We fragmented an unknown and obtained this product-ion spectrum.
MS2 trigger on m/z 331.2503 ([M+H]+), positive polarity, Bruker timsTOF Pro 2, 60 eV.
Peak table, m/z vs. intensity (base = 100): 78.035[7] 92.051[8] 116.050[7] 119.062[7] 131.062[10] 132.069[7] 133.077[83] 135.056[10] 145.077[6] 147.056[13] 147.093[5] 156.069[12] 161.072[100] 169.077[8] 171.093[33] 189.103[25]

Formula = C19H30N4O
Smiles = CCCN1CCC(NC(=O)c2cccnc2N2CCCCC2)CC1
